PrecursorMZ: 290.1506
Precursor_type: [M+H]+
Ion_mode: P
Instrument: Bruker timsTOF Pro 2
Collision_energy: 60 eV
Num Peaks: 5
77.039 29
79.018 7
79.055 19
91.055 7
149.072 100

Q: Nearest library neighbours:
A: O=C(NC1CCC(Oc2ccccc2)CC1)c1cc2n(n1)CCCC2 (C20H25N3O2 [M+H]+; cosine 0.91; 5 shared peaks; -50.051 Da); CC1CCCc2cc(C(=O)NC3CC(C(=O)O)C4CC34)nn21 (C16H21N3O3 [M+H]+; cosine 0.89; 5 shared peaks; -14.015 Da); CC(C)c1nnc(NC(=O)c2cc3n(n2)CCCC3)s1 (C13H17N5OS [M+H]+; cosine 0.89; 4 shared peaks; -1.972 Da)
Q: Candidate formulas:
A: C15H19N3O3 (+2.4 ppm), C8H16FN9O2 (+7.7 ppm), C15H22ClF2N (+8.4 ppm); 19 CHNOPSFCl formulas within 10 ppm
Q: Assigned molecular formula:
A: C15H19N3O3
Q: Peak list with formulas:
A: 149.072 C8H9N2O+; 91.055 C7H7+; 79.055 C6H7+; 79.018 C5H3O+; 77.039 C6H5+
Q: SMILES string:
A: O=C(NC1CC(C(=O)O)C2CC12)c1cc2n(n1)CCCC2
Q: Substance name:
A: rac-(1R,2R,4S,5S)-4-{4H,5H,6H,7H-pyrazolo[1,5-a]pyridine-2-amido}bicyclo[3.1.0]hexane-2-carboxylic acid
